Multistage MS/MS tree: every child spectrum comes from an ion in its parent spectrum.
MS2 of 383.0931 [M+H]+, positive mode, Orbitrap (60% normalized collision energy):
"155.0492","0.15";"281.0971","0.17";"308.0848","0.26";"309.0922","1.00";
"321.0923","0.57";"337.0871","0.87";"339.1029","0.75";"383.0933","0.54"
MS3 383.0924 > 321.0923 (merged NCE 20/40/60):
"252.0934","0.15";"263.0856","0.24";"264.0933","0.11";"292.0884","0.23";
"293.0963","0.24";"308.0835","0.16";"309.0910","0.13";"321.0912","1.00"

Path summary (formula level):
C24H15O5+ -(CH2O3)-> C23H13O2+
From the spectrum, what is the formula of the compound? C24H14O5. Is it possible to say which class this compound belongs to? 1-benzopyrans. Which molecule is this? Resorcinolnaphthalein. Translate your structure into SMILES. C12(OC(=O)c3cccc4cccc1c34)c1ccc(O)cc1Oc1cc(O)ccc12.
